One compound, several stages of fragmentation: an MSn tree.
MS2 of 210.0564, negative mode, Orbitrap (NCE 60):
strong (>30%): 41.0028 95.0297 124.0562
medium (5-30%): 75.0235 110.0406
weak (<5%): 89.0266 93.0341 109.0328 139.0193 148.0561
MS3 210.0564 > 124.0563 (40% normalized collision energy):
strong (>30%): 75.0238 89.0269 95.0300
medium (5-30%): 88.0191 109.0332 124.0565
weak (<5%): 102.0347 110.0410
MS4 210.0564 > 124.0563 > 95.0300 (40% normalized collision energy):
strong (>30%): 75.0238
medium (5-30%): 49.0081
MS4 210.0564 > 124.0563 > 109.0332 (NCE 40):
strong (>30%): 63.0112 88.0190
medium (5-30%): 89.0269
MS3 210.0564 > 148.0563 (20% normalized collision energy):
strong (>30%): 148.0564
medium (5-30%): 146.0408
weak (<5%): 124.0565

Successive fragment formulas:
C10H9FNO3- -(C3H2O3)-> C7H7FN- -(CH3N)-> C6H4F-
C10H9FNO3- -(C3H2O3)-> C7H7FN- -(CH3)-> C6H4FN-
C10H9FNO3- -(CH2O3)-> C9H7FN-
{"adduct": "[M-H]-", "formula": "C10H10FNO3", "name": "3-fluoro-2-(N-methylacetamido)benzoic acid", "smiles": "CC(=O)N(C)c1c(F)cccc1C(=O)O"}
